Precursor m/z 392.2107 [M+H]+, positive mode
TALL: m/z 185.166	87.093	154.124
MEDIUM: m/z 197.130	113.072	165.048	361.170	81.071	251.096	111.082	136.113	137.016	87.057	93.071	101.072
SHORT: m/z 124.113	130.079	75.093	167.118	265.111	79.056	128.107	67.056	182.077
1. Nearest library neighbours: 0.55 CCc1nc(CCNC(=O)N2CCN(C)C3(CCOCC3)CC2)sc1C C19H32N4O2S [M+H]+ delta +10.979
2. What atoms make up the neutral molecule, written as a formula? C21H30ClN3O2
3. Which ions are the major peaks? 361.170 C20H26ClN2O2+, 197.130 C10H17N2O2+, 185.166 C10H21N2O+, 165.048 C10H10Cl+, 154.124 C9H16NO+, 113.072 C5H9N2O+, 87.093 C4H11N2+, 81.071 C6H9+
4. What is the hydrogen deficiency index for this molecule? 8
5. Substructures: tertiary amine, urea, benzene ring, aryl chloride
6. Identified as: N-{[1-(4-chlorophenyl)cyclopropyl]methyl}-7-methyl-3-oxa-7,10-diazaspiro[5.6]dodecane-10-carboxamide
7. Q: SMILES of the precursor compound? CN1CCN(C(=O)NCC2(c3ccc(Cl)cc3)CC2)CCC12CCOCC2
8. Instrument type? Bruker timsTOF Pro 2
9. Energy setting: 40 eV
10. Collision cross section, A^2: 187.5
